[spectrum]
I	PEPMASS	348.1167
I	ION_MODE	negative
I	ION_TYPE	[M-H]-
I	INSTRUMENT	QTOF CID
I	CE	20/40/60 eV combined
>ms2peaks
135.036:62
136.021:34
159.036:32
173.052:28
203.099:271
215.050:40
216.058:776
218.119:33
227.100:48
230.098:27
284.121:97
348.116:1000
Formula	C17H17F2N3O3
Rdbe	10
Smiles	Cn1cc(C(=O)N2CCCC(C(=O)O)C2)c(-c2ccc(F)cc2F)n1
Name	1-[3-(2,4-difluorophenyl)-1-methyl-1H-pyrazole-4-carbonyl]piperidine-3-carboxylic acid
